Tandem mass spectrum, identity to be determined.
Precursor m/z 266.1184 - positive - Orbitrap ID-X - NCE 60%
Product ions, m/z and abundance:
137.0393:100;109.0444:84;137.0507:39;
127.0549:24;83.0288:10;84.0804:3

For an [M+H]+ ion, the uncharged species has mass 266.1184 - 1.0073 = 265.1111 Da.
Of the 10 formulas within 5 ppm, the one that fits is C14H16FNO3 (-1.1 ppm, RDBE 7).
Working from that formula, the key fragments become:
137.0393 C8H6FO+, loss of C6H11NO2
109.0444 C7H6F+, loss of C7H11NO3; fluorobenzyl
Structural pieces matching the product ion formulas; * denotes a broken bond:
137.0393 *C(=O)c1ccc(C)c(F)c1
109.0444 *c1ccc(C)c(F)c1
Here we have 1-(3-fluoro-4-methylbenzoyl)-3-methylpyrrolidine-3-carboxylic acid, C14H16FNO3, whose SMILES is Cc1ccc(C(=O)N2CCC(C)(C(=O)O)C2)cc1F.
